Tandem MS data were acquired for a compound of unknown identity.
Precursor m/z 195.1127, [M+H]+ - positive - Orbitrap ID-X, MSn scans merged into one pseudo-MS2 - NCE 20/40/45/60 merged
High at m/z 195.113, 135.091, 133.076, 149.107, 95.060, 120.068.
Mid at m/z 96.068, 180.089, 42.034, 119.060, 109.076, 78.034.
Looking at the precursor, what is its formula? C10H15N2O2+. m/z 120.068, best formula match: C7H8N2+. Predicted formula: C10H14N2O2. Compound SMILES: Cc1cn2c(n1)C(C)CC(C(=O)O)C2.
